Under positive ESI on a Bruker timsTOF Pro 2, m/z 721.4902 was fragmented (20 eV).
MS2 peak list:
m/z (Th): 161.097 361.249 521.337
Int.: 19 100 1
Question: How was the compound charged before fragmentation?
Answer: [2M+H]+
Question: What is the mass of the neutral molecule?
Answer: 360.2413
Question: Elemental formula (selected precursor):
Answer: C42H65N4O6+
Question: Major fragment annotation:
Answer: 361.249 C21H33N2O3+; 161.097 C11H13O+
Question: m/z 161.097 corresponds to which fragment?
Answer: C11H13O+
Question: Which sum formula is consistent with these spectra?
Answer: C21H32N2O3
Question: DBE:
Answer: 7
Question: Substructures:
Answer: methoxy, urea, benzene ring
Question: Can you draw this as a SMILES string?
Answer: COc1ccc(C(NC(=O)NC2CCC(OC(C)C)CC2)C2CC2)cc1
